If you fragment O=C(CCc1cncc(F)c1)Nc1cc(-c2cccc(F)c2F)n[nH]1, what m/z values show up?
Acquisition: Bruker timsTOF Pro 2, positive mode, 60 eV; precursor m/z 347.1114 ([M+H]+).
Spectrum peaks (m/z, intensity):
s, above 30% of base peak: m/z 96.025 [C5H3FN+], 124.056 [C7H7FN+], 127.036, 154.047, 166.047, 179.042 [C9H5F2N2+], 195.061, 196.069
m, 5-30%: m/z 77.039 [C6H5+], 83.029, 98.040 [C5H5FN+], 110.041 [C6H5FN+], 134.041 [C8H5FN+], 135.048, 142.047, 149.052, 152.032, 152.051 [C8H7FNO+], 155.043, 218.053 [C11H6F2N3+]
CCS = 185.3
